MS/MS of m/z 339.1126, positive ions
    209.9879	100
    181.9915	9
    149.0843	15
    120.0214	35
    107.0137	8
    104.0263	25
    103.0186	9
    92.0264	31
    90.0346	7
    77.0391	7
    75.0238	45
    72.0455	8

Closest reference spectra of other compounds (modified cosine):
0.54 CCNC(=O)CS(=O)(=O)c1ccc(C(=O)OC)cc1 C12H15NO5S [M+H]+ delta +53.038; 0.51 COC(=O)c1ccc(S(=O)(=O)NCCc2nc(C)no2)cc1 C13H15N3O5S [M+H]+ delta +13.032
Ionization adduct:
[M+H]+
What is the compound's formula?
C14H18N4O4S
Precursor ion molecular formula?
C14H19N4O4S+
Fragment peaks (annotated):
181.9915 C7H4NO3S+, 120.0214 C2H6N3OS+, 103.0186 C7H3O+, 77.0391 C6H5+, 75.0238 C6H3+, 72.0455 C3H6NO+
Deduced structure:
CCCc1nnc(NS(=O)(=O)c2ccc(C(=O)N(C)C)cc2)o1
Which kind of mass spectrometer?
Bruker timsTOF Pro 2
Which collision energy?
60 eV
Collision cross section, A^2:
189.6
